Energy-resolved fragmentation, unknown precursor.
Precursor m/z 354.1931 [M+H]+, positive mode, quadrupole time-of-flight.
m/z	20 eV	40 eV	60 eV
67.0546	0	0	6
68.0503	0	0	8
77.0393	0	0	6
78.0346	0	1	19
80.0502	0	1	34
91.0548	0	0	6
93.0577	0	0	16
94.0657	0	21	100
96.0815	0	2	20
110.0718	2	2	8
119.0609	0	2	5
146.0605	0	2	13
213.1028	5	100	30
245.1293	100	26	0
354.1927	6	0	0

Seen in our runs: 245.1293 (C14H17N2O2+) tops the low-energy scan, 94.0657 (C6H8N+) tops the high-energy scan.
Question: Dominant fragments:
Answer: 245.1293 C14H17N2O2+; 213.1028 C13H13N2O+; 146.0605 C9H8NO+; 96.0815 C6H10N+; 94.0657 C6H8N+; 93.0577 C6H7N+; 80.0502 C5H6N+; 78.0346 C5H4N+
Question: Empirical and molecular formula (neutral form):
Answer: C19H23N5O2
Question: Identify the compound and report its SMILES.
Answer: COC1CC(c2nnc3n2CCC3)N(CCOc2ccccc2C#N)C1
